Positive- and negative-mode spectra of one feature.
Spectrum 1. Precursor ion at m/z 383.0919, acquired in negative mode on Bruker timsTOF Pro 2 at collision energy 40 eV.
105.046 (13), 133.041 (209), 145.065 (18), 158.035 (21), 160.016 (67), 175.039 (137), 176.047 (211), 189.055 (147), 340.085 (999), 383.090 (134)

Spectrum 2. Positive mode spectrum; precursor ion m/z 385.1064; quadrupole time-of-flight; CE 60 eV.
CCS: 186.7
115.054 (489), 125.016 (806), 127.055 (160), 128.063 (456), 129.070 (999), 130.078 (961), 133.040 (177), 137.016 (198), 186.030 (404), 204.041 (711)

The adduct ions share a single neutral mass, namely 384.0992 from 383.0919 as [M-H]-; 384.0991 from 385.1064 as [M+H]+.
{"formula": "C19H17ClN4O3", "fragments": "from the [M-H]- precursor, 176.047 C8H6N3O2-; 160.016 C7H2N3O2-", "smiles": "Cc1cc(C(=O)NCC2(c3ccccc3Cl)CC2)nc2nc(O)[nH]c(=O)c12", "name": "N-{[1-(2-chlorophenyl)cyclopropyl]methyl}-2-hydroxy-5-methyl-4-oxo-3H,4H-pyrido[2,3-d]pyrimidine-7-carboxamide"}
